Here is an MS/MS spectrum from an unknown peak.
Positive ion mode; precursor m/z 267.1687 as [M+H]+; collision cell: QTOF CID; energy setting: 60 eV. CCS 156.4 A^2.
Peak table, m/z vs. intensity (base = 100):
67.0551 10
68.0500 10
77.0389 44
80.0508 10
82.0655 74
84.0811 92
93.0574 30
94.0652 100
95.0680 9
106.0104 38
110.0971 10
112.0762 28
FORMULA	C12H21F3N2O
SMILES	CC(C)CN1CCC(C(=O)NCC(F)(F)F)CC1
